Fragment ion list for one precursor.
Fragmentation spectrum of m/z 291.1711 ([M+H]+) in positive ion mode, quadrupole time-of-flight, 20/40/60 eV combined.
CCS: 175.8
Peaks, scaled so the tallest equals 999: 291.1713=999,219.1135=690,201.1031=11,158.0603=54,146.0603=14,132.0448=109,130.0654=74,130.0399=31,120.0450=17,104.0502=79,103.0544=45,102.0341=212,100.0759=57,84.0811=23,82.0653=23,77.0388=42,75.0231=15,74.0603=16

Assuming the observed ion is [M+H]+, M is 291.1711 - 1.0073 = 290.1638 Da.
We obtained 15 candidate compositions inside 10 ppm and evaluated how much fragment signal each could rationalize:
C9H22N8OS +0.3 ppm, 56%
C16H22N2O3 +2.7 ppm, 93%
C11H23ClN6O +5.6 ppm, 54%
C10H23N6O2P +6.2 ppm, 62%
C9H19FN8O2 +8.0 ppm, 63%
Going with C16H22N2O3 here - most fragments fit it, +2.7 ppm off, RDBE 7.
Working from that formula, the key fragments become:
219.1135 C12H15N2O2+, loss of C4H8O
158.0603 C10H8NO+, loss of C6H15NO2
132.0448 C8H6NO+, loss of C8H17NO2
130.0654 C9H8N+, loss of C7H15NO3
104.0502 C7H6N+, loss of C9H17NO3
102.0341 C7H4N+, loss of C9H19NO3
100.0759 C5H10NO+, loss of C11H13NO2; methylene-morpholinium
Assigned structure CC1(C)COCCN1CC(O)COc1ccc(C#N)cc1; molecular formula C16H22N2O3.
Stereochemical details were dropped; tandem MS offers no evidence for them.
